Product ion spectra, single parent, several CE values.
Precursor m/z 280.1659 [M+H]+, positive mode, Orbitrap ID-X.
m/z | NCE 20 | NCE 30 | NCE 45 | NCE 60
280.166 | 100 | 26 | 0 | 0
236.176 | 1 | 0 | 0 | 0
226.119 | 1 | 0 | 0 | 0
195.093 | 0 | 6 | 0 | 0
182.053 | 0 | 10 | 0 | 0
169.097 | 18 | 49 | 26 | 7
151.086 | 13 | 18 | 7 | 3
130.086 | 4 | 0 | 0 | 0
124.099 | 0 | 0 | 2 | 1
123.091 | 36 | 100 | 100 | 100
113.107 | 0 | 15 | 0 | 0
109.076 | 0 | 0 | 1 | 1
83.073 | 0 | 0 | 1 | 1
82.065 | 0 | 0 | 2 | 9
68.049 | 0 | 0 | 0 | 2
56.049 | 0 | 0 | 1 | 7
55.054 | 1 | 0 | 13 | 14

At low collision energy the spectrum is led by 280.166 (C14H22N3O3+); at high energy, 123.091 (C7H11N2+) takes over.
{"fragments": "151.086 C8H11N2O+, 123.091 C7H11N2+, 55.054 C4H7+", "formula": "C14H21N3O3", "smiles": "Cc1nn(C)c(C)c1CC(=O)N(CC(=O)O)CC1CC1"}
